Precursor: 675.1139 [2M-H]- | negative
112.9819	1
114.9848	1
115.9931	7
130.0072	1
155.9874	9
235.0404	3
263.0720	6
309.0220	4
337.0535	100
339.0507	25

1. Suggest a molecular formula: C14H15ClN4O2S
2. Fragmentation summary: 309.0220 C12H10ClN4O2S-, 155.9874 C4H2N3O2S-, 115.9931 C2H2N3OS-
3. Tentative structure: O=C(CSc1n[nH]c(=O)[nH]1)NC1(c2ccc(Cl)cc2)CCC1
4. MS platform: Bruker timsTOF Pro 2
5. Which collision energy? stepped 20/40/60 eV
6. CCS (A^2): 245.2
